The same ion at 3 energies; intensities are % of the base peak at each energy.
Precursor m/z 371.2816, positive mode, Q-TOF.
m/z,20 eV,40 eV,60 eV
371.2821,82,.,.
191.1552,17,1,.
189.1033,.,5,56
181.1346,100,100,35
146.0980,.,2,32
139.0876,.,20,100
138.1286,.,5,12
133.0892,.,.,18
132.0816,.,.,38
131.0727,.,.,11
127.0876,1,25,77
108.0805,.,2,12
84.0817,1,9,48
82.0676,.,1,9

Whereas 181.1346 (C10H17N2O+) is the most intense fragment under gentle conditions, 139.0876 (C7H11N2O+) prevails under harsh ones.
Adduct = [M+H]+
Fragments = 191.1552 C12H19N2+, 189.1033 C11H13N2O+, 181.1346 C10H17N2O+, 146.0980 C10H12N+, 139.0876 C7H11N2O+, 138.1286 C9H16N+, 133.0892 C9H11N+, 132.0816 C9H10N+
Formula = C22H34N4O
Smiles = CN(c1ccccc1)C1CCN(C(=O)NC2CCN(CC3CC3)CC2)CC1
